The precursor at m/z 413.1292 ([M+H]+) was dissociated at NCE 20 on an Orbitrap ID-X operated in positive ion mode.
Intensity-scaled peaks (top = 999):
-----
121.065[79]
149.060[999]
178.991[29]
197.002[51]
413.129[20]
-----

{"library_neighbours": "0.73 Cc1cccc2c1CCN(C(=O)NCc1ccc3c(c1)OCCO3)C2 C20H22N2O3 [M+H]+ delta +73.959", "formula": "C20H20N4O4S", "precursor_ion": "C20H21N4O4S+", "fragments": "149.060 C9H9O2+; 121.065 C8H9O+", "smiles": "O=C(c1ccccc1OCC)N1CCN(C(=O)c2cnc3sccn3c2=O)CC1"}
